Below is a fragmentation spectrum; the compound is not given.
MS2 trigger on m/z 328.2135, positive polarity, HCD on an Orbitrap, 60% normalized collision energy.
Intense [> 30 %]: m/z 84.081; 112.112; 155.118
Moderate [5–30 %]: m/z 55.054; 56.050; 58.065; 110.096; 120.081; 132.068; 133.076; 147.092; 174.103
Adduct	[M+H]+
Formula	C18H25N5O
Name	1-(1-ethylpiperidin-4-yl)-3-[1-(2-methylphenyl)-1H-pyrazol-5-yl]urea
Smiles	C1CN(CC)CCC1NC(=O)Nc1ccnn1-c1ccccc1C
